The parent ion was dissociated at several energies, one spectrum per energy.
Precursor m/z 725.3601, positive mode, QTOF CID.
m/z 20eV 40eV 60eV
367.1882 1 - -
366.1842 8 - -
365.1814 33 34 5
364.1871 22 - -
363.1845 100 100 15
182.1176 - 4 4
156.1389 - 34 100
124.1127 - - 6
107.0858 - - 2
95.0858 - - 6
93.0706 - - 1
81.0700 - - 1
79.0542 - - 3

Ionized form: [2M+H]+
Major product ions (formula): 156.1389 C9H18NO+
Which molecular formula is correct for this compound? C20H27ClN2O2
Assigned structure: COCC1(C2CCC2)CN(C(=O)NC2CC(c3cccc(Cl)c3)C2)C1
